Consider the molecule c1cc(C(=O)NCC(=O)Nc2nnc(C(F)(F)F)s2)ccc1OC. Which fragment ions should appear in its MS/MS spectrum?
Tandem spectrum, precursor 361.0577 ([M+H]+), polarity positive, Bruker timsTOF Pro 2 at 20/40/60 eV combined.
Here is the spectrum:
MZ | int (%) | label
---: | ---: | ---:
135.045 | 100 | 
192.065 | 15 | 
77.039 | 13 | C6H5+
192.069 | 11 | 
107.049 | 10 | C7H7O+
92.026 | 3 | 
Collision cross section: 251.3
